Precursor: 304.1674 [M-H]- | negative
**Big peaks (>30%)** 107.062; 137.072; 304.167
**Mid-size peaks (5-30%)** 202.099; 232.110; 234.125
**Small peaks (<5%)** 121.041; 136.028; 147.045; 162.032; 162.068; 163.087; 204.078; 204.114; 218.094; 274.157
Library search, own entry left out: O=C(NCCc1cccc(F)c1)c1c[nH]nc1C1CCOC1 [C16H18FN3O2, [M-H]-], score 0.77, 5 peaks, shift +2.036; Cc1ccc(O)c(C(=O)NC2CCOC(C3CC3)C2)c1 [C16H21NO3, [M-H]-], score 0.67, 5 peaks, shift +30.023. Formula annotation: C16H23N3O3. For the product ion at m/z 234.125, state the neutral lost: C4H6O. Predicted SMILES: CC1(C)C(NC(=O)c2c[nH]nc2C2CCOC2)C2CCOC21. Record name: N-{7,7-dimethyl-2-oxabicyclo[3.2.0]heptan-6-yl}-3-(oxolan-3-yl)-1H-pyrazole-4-carboxamide. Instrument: Bruker timsTOF Pro 2. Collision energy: 40 eV. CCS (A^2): 180.5.
